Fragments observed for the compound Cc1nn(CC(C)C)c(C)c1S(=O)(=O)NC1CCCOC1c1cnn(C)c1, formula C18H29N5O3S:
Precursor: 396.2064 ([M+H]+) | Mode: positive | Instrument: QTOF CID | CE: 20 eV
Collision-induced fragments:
|M/Z|I|
|---|---|
|98.060|7|
|137.095|5|
|163.087|10|
|164.094|5|
|164.118|10|
|165.103|100|
|180.113|9|
|181.121|55|
|199.090|22|
|215.085|57|
|232.111|10|
|233.101|5|
|250.192|8|
|314.154|39|
|315.218|7|
|396.207|52|
Collision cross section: 195.8
